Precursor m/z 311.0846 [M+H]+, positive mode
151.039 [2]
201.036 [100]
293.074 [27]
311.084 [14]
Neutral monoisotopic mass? 310.0765. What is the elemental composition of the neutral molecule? C14H12F2N2O4. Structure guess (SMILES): COc1cc(C(=O)Nc2cnccc2O)ccc1OC(F)F. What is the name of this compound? 4-(difluoromethoxy)-N-(4-hydroxypyridin-3-yl)-3-methoxybenzamide. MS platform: Bruker timsTOF Pro 2. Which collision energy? 20 eV. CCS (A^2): 173.4.
